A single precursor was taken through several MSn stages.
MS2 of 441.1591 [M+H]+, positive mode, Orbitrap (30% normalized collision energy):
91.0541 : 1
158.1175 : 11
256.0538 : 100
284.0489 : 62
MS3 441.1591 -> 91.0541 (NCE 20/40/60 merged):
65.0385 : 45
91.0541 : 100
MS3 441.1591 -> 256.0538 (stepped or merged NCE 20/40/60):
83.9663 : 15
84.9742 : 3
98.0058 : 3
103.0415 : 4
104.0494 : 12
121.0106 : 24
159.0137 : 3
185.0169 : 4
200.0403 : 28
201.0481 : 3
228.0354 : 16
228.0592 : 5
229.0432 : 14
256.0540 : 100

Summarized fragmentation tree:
C22H25N4O4S+ -(C15H18N4O4S)-> C7H7+
C22H25N4O4S+ -(C9H15NO3)-> C13H10N3OS+
Question: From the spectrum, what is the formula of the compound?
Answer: C22H24N4O4S
Question: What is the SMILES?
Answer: CCOC(=O)C1CCN(C(=O)Cn2nc(C)c3sc(-c4ccccc4)nc3c2=O)CC1
Question: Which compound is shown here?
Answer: ETHYL 1-(2-{7-METHYL-4-OXO-2-PHENYL-4H,5H-[1,3]THIAZOLO[4,5-D]PYRIDAZIN-5-YL}ACETYL)PIPERIDINE-4-CARBOXYLATE
